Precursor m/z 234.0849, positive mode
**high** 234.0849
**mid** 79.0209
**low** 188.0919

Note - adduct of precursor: [M+Na]+. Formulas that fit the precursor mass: C9H13N3O3 (-0.1 ppm), C7H15F2N3S (+1.0 ppm). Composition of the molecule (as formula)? C9H13N3O3. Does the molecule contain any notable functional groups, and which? carboxylic acid. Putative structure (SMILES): O=C(O)Cn1nc2n(c1=O)CCCCC2. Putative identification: 2-{3-oxo-2H,3H,5H,6H,7H,8H,9H-[1,2,4]triazolo[4,3-a]azepin-2-yl}acetic acid. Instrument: Orbitrap ID-X. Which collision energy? 20% (normalized).
